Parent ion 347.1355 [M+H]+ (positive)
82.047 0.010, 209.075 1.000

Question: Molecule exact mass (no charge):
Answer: 346.1275
Question: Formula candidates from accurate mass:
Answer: C15H26Cl2F2O2 (+1.2 ppm), C14H20F2N4O2S (+2.1 ppm), C19H23ClN2S (+3.4 ppm); 80 CHNOPSFCl formulas within 10 ppm
Question: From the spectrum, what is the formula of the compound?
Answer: C14H20F2N4O2S
Question: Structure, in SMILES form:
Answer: O=C(CNC(=O)Nc1ncc(C2CCCCC2)s1)NCC(F)F
Question: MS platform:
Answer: Bruker timsTOF Pro 2
Question: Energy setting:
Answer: 40 eV
Question: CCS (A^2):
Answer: 260.1
